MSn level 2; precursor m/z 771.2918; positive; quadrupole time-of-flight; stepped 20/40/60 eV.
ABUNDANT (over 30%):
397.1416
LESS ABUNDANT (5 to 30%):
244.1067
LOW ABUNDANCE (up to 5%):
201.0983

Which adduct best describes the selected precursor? [2M+Na]+. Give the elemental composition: C19H23ClN4O2.
